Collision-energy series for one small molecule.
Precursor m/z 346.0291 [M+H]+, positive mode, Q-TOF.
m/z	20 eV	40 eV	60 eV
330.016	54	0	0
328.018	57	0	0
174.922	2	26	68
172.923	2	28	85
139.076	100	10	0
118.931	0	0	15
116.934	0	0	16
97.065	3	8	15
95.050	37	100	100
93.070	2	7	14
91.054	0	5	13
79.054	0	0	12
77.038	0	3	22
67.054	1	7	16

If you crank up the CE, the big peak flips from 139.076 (C8H11O2+) to 95.050 (C6H7O+).
Formula	C13H16BrNO5
Smiles	O=C(NCC(C(=O)O)C1CCOCC1)c1ccc(Br)o1
